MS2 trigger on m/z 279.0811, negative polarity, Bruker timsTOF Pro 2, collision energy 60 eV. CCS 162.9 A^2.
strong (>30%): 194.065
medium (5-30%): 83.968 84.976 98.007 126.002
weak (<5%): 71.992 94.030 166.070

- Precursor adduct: [M-H]-
- What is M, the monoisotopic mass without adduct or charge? 280.0882
- Which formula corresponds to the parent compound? C13H16N2O3S
- Proposed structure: Cc1nscc1C(=O)N1CC2CCCC2C1C(=O)O
- Name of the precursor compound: 2-(3-methyl-1,2-thiazole-4-carbonyl)-octahydrocyclopenta[c]pyrrole-1-carboxylic acid
